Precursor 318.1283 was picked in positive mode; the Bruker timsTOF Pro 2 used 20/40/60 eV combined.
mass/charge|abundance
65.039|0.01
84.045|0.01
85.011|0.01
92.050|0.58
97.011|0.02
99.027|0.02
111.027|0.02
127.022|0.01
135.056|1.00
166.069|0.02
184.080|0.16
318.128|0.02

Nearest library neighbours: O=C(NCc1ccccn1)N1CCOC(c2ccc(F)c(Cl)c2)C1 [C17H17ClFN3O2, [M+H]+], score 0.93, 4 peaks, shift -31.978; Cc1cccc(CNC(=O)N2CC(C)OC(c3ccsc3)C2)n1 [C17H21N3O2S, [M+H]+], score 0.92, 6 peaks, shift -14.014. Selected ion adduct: [M+H]+. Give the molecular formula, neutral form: C16H19N3O2S. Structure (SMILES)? CC1CN(C(=O)NCc2ccccn2)CC(c2ccsc2)O1.
